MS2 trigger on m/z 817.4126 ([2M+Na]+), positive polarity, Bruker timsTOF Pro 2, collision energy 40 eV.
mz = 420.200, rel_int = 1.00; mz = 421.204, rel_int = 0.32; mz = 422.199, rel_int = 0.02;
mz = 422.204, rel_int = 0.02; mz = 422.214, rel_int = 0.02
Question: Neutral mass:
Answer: 397.2114
Question: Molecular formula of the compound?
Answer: C21H27N5O3
Question: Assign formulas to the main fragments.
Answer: 420.200 C21H27N5NaO3+
Question: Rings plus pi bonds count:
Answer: 11
